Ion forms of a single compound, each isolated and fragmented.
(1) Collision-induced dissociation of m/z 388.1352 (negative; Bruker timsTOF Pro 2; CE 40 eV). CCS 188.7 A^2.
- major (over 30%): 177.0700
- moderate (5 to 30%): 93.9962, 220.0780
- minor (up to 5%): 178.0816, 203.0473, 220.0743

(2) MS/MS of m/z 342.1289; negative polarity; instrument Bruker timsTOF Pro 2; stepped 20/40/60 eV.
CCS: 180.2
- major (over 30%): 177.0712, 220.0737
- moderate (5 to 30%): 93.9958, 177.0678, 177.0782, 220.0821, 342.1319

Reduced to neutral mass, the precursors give 343.1370 from 388.1352 as [M+HCOO]-; 343.1362 from 342.1289 as [M-H]-.
FORMULA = C15H22FN3O3S
FRAGMENTS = from the [M-H]- precursor, 93.9958 CH4NO2S-
SMILES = CS(=O)(=O)N1CCCC(NC(=O)NCCc2ccc(F)cc2)C1
NAME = 1-[2-(4-fluorophenyl)ethyl]-3-(1-methanesulfonylpiperidin-3-yl)urea
